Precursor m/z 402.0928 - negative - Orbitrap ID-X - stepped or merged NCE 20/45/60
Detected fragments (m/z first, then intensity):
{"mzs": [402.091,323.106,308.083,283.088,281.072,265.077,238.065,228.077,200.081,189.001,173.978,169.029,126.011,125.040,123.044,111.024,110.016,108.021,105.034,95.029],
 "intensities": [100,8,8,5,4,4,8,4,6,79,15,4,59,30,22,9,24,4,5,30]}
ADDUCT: [M-H]-
NEUTRAL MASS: 403.1002
FORMULA: C19H18FN3O4S
SMILES: COc1ccc(-c2ccc(C)c(NS(=O)(=O)c3ccc(OC)c(F)c3)c2)nn1
